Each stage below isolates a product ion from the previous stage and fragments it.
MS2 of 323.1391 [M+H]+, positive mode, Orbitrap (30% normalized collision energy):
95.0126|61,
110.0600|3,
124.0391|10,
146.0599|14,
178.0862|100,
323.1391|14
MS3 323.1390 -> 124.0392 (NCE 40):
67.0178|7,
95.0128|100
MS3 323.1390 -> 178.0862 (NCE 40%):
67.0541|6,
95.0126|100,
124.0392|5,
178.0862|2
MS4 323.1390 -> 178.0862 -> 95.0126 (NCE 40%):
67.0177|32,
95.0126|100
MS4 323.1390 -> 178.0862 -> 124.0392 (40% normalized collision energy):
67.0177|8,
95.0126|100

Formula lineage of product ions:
C19H19N2O3+ -(C13H13NO)-> C6H6NO2+
C19H19N2O3+ -(C9H7NO)-> C10H12NO2+ -(C5H9N)-> C5H3O2+
C19H19N2O3+ -(C9H7NO)-> C10H12NO2+ -(C4H6)-> C6H6NO2+
{"formula": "C19H18N2O3", "smiles": "O=C(c1ccoc1)N1CCC(Oc2cccc3cccnc23)CC1"}
